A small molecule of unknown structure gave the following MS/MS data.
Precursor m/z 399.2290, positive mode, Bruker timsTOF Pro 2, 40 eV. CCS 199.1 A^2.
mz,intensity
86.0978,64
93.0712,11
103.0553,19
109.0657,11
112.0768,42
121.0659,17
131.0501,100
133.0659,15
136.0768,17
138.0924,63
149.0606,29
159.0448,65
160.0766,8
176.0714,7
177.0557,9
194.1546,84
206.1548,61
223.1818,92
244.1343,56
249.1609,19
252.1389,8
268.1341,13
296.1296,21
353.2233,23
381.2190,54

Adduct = [M+H]+
Formula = C23H30N2O4
Smiles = O=C(O)c1ccccc1CCC(=O)N1CCC2(CC1)CC2C(=O)N1CCCCC1
